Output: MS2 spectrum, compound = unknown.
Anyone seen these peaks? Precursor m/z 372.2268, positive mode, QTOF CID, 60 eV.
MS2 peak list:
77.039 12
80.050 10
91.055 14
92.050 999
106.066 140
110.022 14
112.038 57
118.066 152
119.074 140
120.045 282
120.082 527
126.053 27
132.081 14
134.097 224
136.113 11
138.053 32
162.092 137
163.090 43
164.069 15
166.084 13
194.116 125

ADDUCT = [M+H]+
NEUTRAL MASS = 371.2184
PRECURSOR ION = C19H29F3N3O+
FRAGMENTS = 194.116 C9H15F3N+; 162.092 C10H12NO+; 138.053 C5H7F3N+; 120.045 C7H6NO+; 112.038 C3H5F3N+
FORMULA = C19H28F3N3O
RDBE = 6
GROUPS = amide, tertiary amine, pyridine, piperidine, trifluoromethyl
SMILES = CC(C)C(C(=O)NCCC1CCN(CC(F)(F)F)CC1)c1cccnc1
NAME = 3-methyl-2-(pyridin-3-yl)-N-{2-[1-(2,2,2-trifluoroethyl)piperidin-4-yl]ethyl}butanamide
